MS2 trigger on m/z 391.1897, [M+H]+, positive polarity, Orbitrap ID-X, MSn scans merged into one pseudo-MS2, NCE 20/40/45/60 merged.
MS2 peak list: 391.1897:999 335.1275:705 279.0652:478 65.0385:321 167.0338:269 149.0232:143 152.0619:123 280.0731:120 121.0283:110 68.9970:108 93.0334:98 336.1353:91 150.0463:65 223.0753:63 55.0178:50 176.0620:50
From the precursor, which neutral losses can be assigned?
C4H8 (butene) to 335.1275
Based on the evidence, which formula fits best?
C25H26O4
Which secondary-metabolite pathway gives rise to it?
Shikimates and Phenylpropanoids > Flavonoids > Flavones
What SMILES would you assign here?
O=c1cc(-c2ccc(O)c(CC=C(C)C)c2)oc2cc(O)c(CC=C(C)C)cc12
Which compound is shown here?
Licoflavone B
Typical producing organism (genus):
Glycyrrhiza
